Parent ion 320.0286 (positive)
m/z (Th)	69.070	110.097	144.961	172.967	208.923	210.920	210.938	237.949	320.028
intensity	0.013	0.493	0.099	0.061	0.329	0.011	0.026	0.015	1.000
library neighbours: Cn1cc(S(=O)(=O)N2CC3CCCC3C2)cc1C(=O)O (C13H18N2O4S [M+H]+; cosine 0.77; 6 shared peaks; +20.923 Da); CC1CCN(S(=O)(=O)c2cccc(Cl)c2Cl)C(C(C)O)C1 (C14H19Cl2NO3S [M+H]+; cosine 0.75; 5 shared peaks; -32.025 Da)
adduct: [M+H-H2O]+
neutral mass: 337.0306
formula: C13H17Cl2NO3S
fragments: 208.923 C6H3Cl2O2S+; 144.961 C6H3Cl2+; 110.097 C7H12N+
smiles: CC(C)(O)C1CCCN1S(=O)(=O)c1ccc(Cl)c(Cl)c1
name: 2-[1-(3,4-dichlorobenzenesulfonyl)pyrrolidin-2-yl]propan-2-ol
instrument: Bruker timsTOF Pro 2
collision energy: 20 eV
ccs: 166.2
